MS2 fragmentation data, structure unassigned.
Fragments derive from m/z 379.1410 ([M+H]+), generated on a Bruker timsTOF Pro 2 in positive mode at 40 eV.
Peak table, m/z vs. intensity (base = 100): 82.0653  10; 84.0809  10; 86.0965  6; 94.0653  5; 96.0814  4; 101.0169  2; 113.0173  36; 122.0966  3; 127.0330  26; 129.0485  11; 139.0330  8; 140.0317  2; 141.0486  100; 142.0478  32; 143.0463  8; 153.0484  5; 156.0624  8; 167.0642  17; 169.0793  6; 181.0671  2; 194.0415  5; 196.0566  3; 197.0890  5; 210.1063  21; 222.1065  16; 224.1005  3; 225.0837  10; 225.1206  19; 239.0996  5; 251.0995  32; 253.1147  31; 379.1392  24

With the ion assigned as [M+H]+, the free molecule has mass 379.1410 - 1.0073 = 378.1337.
124 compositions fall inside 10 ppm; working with C18H20F2N4OS (+3.0 ppm; RDBE 10).
Fragment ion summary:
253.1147 C13H15F2N2O+, loss of C5H6N2S
251.0995 C13H13F2N2O+, loss of C5H8N2S
210.1063 C10H16N3S+, loss of C8H5F2NO
142.0478 C7H6F2N+, loss of C11H15N3OS
141.0486 C6H9N2S+, loss of C12H12F2N2O
127.0330 C5H7N2S+, loss of C13H14F2N2O
113.0173 C4H5N2S+, loss of C14H16F2N2O
Which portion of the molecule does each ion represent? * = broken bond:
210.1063 *CC(*)N1CCCN(c2nccs2)CC1
142.0478 *CN(*)c1c(F)cccc1F
The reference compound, O=C1C(N2CCCN(c3nccs3)CC2)CCN1c1c(F)cccc1F, has the formula C18H20F2N4OS.
